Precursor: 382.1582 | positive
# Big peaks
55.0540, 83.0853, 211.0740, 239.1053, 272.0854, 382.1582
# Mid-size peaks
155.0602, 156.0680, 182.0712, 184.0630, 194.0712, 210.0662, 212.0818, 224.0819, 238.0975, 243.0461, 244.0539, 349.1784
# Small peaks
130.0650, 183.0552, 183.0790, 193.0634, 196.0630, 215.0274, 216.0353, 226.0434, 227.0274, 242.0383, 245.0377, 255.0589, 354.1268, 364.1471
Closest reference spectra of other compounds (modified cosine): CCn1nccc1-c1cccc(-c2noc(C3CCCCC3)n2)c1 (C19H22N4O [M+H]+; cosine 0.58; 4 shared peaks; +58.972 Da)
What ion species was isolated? [M+H]+
Neutral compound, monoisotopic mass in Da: 381.1511
Formula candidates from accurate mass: C21H23N3O2S (-0.5 ppm), C18H27ClF3NS (+1.2 ppm), C10H25F2N5O6S (+4.1 ppm); 48 CHNOPSFCl formulas within 5 ppm
Candidate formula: C21H23N3O2S
Proposed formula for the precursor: C21H24N3O2S+
Assigned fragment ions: 272.0854 C14H14N3OS+; 244.0539 C12H10N3OS+; 238.0975 C14H12N3O+; 184.0630 C11H8N2O+; 156.0680 C10H8N2+; 155.0602 C10H7N2+; 83.0853 C6H11+; 55.0540 C4H7+
Predicted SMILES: CCN1C(=O)c2cccnc2Sc2cc(NC(=O)C3CCCCC3)ccc21
Record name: N-(6-ETHYL-5-OXO-5,6-DIHYDROPYRIDO[2,3-B][1,5]BENZOTHIAZEPIN-9-YL)CYCLOHEXANECARBOXAMIDE
Instrument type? Orbitrap ID-X, MSn scans merged into one pseudo-MS2
Collision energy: stepped or merged NCE 20/30/40/60
